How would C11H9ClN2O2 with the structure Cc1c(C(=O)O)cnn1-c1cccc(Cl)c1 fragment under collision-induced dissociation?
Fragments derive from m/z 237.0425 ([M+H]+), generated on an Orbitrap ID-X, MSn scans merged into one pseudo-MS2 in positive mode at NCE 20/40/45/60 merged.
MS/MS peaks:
75.0228: I = 14 = C6H3+
77.0384: I = 5 = C6H5+
89.0384: I = 7
90.0462: I = 5
95.0490: I = 6
103.0541: I = 7
117.0571: I = 13
125.0150: I = 3 = C7H6Cl+
129.0100: I = 11
130.0650: I = 32
131.0728: I = 21
139.0056: I = 9
151.0182: I = 2
152.0260: I = 31
153.0212: I = 4
155.0602: I = 3 = C10H7N2+
158.0836: I = 4 = C10H10N2+
193.0525: I = 31 = C10H10ClN2+
219.0319: I = 2 = C11H8ClN2O+
237.0423: I = 100 = C11H10ClN2O2+
